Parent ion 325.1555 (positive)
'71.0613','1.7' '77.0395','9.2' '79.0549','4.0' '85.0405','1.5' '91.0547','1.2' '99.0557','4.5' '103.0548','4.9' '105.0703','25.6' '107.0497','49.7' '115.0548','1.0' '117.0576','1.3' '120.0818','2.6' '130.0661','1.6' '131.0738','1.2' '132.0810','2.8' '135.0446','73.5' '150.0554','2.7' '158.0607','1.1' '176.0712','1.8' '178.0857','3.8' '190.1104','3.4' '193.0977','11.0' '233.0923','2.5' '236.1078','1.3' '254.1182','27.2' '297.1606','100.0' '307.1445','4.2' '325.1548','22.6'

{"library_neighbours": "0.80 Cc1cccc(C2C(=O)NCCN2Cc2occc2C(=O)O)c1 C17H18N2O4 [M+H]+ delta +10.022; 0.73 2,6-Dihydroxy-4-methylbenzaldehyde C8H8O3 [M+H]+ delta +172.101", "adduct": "[M+H]+", "candidate_formulas": "C14H23F3N2OS (-0.3 ppm), C19H20N2O3 (+2.6 ppm), C11H25ClN6OS (-5.2 ppm), C14H20F4N2O2 (+6.6 ppm); 43 CHNOPSFCl formulas within 10 ppm", "formula": "C19H20N2O3", "neutral_losses": "CO (carbon monoxide) to 297.1606", "smiles": "Cc1ccccc1C1C(=O)NCCN1Cc1ccc(C(=O)O)cc1", "name": "4-{[2-(2-methylphenyl)-3-oxopiperazin-1-yl]methyl}benzoic acid", "instrument": "Bruker timsTOF Pro 2", "collision_energy": "stepped 20/40/60 eV", "ccs": "180.4"}
